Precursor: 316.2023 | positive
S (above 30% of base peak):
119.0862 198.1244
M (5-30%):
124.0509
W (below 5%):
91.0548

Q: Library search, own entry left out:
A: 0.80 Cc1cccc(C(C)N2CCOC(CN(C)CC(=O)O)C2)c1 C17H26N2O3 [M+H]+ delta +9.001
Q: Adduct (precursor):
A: [M+H]+
Q: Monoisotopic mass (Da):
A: 315.1947
Q: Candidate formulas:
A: C10H27ClFN7O (+0.2 ppm), C9H27FN7O2P (+0.7 ppm), C18H25N3O2 (+1.1 ppm), C15H26FN3O3 (-2.5 ppm), C15H29N3O2S (-9.6 ppm); 18 CHNOPSFCl formulas within 10 ppm
Q: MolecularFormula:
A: C18H25N3O2
Q: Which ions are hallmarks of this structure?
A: 91.0548 = benzyl/tropylium
Q: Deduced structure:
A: Cc1nnc(CC(=O)N(CC(C)C)C(C)c2ccccc2C)o1
Q: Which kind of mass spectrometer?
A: Bruker timsTOF Pro 2
Q: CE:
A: 20 eV
Q: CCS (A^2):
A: 259.9
